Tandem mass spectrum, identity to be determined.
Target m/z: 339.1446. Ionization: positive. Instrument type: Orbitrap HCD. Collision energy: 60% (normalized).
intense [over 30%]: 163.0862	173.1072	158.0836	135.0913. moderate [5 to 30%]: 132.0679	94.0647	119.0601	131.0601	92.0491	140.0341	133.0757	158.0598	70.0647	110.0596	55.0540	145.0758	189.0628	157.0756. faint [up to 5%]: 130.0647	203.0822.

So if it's [M+H]+, the molecule itself is 339.1446 - 1.0073 = 338.1373 Da.
Entry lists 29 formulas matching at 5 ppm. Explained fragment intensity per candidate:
C13H19ClN8O +0.9 ppm, 96%
C12H19N8O2P +1.4 ppm, 96%
C18H18N4O3 -1.7 ppm, 98%
C11H18N10OS -3.7 ppm, 97%
Looks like C18H18N4O3 is the answer: fragments fit, -1.7 ppm, RDBE 12.
Reading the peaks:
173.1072 C11H13N2+, loss of C7H6N2O3
163.0862 C9H11N2O+, loss of C9H8N2O2
158.0836 C10H10N2+, loss of C8H9N2O3
158.0598 C10H8NO+, loss of C8H11N3O2
133.0757 C8H9N2+, loss of C10H10N2O3
132.0679 C8H8N2+, loss of C10H11N2O3
131.0601 C8H7N2+, loss of C10H12N2O3
119.0601 C7H7N2+, loss of C11H12N2O3
92.0491 C6H6N+, loss of C12H13N3O3
Assign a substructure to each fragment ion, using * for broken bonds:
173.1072 *C(c1nc2ccccc2[nH]1)C(C)C
133.0757 *C(*)c1nc2ccccc2[nH]1
132.0679 *C(*)c1nc2ccccc2[nH]1
131.0601 *C(*)c1nc2ccccc2[nH]1
Formula C18H18N4O3 - structure CC(C)C(NC(=O)c1ccc(C(=O)O)cn1)c1nc2ccccc2[nH]1.
